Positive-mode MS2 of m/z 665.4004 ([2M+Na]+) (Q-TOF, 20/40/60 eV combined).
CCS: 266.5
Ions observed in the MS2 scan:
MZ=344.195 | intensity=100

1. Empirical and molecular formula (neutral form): C17H27N3O3
2. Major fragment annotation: 344.195 C17H27N3NaO3+
3. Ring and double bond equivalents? 6
